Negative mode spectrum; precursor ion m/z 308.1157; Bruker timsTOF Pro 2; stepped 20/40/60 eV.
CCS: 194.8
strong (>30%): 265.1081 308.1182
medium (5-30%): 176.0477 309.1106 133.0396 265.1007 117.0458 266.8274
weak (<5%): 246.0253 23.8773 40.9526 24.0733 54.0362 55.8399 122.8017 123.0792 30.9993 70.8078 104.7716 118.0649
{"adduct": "[M-H]-", "formula": "C16H15N5O2", "fragments": "265.1081 C15H13N4O-; 176.0477 C8H6N3O2-; 133.0396 C7H5N2O-; 117.0458 C7H5N2-", "smiles": "NC(=O)Nc1cccc(NC(=O)Cn2ncc3ccccc32)c1"}
